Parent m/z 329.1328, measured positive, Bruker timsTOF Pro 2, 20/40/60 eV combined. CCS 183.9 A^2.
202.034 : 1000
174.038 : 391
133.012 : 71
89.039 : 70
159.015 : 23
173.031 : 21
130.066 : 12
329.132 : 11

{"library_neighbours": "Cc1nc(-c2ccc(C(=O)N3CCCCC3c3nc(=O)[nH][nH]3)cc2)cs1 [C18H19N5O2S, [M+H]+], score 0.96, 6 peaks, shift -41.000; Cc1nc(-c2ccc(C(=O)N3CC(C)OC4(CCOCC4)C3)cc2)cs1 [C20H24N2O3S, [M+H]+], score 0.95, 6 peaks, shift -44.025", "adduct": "[M+H]+", "formula": "C18H20N2O2S", "smiles": "Cc1nc(-c2ccc(C(=O)NC3CC3C3CCCO3)cc2)cs1"}
